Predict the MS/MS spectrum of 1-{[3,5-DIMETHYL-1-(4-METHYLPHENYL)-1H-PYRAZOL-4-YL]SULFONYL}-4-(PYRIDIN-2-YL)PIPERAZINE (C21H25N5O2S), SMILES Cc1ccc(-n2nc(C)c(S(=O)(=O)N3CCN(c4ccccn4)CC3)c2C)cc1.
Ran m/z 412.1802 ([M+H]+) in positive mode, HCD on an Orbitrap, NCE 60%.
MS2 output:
strong (>30%): 95.0599 [C5H7N2+] 132.0804 [C9H10N+]
medium (5-30%): 107.0599 [C6H7N2+] 119.0600 [C7H7N2+] 120.0804 [C8H10N+] 121.0757 [C7H9N2+] 162.1023 [C9H12N3+] 185.1072 [C12H13N2+]
weak (<5%): 56.0492 [C3H6N+] 68.0490 [C4H6N+] 91.0538 [C7H7+] 96.0439 108.0678 [C6H8N2+] 109.0643 133.0756 [C8H9N2+] 135.0912 [C8H11N2+] 142.0774 170.0835 249.0694 [C12H13N2O2S+]
